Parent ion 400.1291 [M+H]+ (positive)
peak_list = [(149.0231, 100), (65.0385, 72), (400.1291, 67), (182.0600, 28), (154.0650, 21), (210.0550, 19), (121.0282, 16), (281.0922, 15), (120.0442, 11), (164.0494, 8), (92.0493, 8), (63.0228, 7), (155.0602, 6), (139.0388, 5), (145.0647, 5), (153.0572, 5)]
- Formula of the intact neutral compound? C23H17N3O4
- What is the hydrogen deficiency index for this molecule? 17
- Predicted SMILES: Cc1nc2ccccc2c(=O)n1-c1cccc(NC(=O)c2ccc3c(c2)OCO3)c1
- MS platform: Orbitrap ID-X, MSn scans merged into one pseudo-MS2
- Collision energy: stepped or merged NCE 20/40/60
